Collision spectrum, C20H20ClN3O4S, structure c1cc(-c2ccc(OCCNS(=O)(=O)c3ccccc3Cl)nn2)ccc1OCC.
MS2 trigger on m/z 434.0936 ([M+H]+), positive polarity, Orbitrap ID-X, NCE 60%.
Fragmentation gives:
strong (>30%): 139.0056 189.0659 217.0974 174.9615
medium (5-30%): 129.0100 93.0334 111.0439 161.0709 218.0040 162.0550
weak (<5%): 188.0580 94.0411
